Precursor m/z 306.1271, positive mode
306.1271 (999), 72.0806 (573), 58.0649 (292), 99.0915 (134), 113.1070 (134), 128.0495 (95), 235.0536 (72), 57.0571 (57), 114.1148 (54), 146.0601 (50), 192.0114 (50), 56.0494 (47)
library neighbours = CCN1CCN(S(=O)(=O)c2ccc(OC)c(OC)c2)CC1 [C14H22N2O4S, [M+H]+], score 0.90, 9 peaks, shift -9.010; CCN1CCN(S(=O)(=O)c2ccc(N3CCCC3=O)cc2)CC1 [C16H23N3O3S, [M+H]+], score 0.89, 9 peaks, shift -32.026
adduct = [M+H]+
neutral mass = 305.1198
formula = C15H19N3O2S
fragments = 128.0495 C9H6N+; 113.1070 C6H13N2+; 99.0915 C5H11N2+; 72.0806 C4H10N+; 58.0649 C3H8N+
smiles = CCN1CCN(S(=O)(=O)c2cccc3cccnc23)CC1
instrument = Orbitrap ID-X
collision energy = stepped or merged NCE 20/45/60
